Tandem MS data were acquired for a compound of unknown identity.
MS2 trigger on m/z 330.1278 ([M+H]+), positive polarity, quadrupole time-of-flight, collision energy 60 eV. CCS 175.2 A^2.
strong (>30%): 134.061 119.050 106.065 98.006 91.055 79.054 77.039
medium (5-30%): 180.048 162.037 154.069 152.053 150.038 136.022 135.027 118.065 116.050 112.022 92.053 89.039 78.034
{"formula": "C17H19N3O2S", "smiles": "NC(=O)c1cccc(CNC(=O)c2scnc2C2CCCC2)c1"}
